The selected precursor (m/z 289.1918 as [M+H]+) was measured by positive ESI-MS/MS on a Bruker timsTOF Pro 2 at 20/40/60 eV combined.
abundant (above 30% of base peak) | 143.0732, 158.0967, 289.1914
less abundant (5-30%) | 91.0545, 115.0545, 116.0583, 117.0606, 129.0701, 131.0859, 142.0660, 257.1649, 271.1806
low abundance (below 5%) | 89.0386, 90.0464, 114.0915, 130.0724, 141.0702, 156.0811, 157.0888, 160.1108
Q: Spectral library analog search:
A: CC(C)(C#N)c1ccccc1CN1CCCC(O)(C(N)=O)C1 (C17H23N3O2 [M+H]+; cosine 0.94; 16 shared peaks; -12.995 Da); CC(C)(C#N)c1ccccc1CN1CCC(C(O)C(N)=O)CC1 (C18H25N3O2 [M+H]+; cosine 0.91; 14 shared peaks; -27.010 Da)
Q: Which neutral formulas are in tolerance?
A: C17H24N2O2 (+2.6 ppm), C15H29O3P (-3.2 ppm), C12H24F4N2O (+7.1 ppm), C10H21FN8O (+7.9 ppm), C12H22F2N6 (-10.0 ppm); 11 CHNOPSFCl formulas within 10 ppm
Q: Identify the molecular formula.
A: C17H24N2O2
Q: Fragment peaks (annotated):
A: 158.0967 C11H12N+, 143.0732 C10H9N+, 91.0545 C7H7+
Q: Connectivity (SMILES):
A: COC1CC(CO)N(Cc2ccccc2C(C)(C)C#N)C1
